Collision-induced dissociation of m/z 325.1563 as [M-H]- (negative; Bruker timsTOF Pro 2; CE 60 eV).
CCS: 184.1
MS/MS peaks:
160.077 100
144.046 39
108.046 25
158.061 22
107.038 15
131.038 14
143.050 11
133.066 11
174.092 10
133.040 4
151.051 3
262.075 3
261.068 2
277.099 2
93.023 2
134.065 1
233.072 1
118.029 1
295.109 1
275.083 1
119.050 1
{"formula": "C19H22N2O3", "name": "5-(6-methoxy-1,3-dimethyl-1,2,3,4-tetrahydroisoquinoline-2-carbonyl)-2-methyl-1,4-dihydropyridin-4-one", "smiles": "COc1ccc2c(c1)CC(C)N(C(=O)c1c[nH]c(C)cc1=O)C2C"}
